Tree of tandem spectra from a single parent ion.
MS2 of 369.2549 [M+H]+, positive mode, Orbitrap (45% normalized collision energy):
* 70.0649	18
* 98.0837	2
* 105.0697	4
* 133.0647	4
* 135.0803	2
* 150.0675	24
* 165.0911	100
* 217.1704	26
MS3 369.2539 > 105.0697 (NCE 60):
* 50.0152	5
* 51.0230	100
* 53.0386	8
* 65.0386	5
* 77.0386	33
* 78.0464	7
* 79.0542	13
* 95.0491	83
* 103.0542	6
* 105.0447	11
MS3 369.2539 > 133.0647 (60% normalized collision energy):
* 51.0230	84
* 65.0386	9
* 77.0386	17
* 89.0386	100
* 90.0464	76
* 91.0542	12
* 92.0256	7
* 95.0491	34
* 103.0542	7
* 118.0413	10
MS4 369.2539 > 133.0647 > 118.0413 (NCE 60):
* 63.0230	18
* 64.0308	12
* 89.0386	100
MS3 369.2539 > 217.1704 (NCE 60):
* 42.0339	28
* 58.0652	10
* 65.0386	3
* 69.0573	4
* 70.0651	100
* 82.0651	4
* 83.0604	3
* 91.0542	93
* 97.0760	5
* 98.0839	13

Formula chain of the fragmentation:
C23H33N2O2+ -(C15H24N2O2)-> C8H9+
C23H33N2O2+ -(C14H24N2O)-> C9H9O+ -(CH3)-> C8H6O+
C23H33N2O2+ -(C9H12O2)-> C14H21N2+
{"formula": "C23H32N2O2", "class": "Phenylpropylamines", "smiles": "C1CN(CCc2ccc(OC)c(OC)c2)CCN1CCCc1ccccc1", "name": "Cutamesine"}
